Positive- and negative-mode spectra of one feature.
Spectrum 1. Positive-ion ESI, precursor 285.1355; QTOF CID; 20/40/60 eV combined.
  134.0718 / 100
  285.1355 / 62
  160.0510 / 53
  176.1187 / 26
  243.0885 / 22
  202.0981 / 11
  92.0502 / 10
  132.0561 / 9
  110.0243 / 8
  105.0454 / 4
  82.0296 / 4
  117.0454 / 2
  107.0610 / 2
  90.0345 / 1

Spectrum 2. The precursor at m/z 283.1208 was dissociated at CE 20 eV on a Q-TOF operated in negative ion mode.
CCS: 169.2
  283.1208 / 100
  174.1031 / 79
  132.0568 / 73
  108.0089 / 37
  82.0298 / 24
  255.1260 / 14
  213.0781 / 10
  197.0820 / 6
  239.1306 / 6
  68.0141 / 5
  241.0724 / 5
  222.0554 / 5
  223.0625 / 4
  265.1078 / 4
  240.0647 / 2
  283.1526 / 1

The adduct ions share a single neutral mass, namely 284.1282 from 285.1355 as [M+H]+, 284.1281 from 283.1208 as [M-H]-.
FORMULA: C15H16N4O2
FRAGMENTS: from the [M+H]+ precursor, 243.0885 C12H11N4O2+, 202.0981 C11H12N3O+, 176.1187 C10H14N3+, 160.0510 C8H6N3O+, 134.0718 C7H8N3+
SMILES: CC(C)n1c(NC(=O)Cc2ccon2)nc2ccccc21
